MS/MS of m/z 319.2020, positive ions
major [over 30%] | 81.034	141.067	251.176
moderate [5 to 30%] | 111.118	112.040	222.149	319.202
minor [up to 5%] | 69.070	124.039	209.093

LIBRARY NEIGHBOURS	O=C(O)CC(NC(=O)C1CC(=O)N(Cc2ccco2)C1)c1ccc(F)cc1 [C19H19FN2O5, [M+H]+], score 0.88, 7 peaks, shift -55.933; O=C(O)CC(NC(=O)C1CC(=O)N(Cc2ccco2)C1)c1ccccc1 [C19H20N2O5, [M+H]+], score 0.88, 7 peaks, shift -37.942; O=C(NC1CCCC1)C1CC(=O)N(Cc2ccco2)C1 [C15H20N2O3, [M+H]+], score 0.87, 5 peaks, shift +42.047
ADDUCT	[M+H]+
FORMULA	C18H26N2O3
SMILES	O=C(NC1CCCCCCC1)C1CC(=O)N(Cc2ccco2)C1
INSTRUMENT	Bruker timsTOF Pro 2
COLLISION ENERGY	20 eV
CCS	184.7
